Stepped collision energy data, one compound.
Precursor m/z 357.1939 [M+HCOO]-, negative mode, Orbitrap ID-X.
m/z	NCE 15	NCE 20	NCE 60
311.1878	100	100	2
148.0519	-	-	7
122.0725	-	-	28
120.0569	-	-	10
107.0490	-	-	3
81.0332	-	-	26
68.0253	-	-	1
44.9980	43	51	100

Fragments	311.1878 C18H23N4O-, 122.0725 C6H8N3-, 81.0332 C3H3N3-
Formula	C18H24N4O
Smiles	n12ncnc1CC(C(=O)NC(CC(C)C)c1ccccc1)CC2
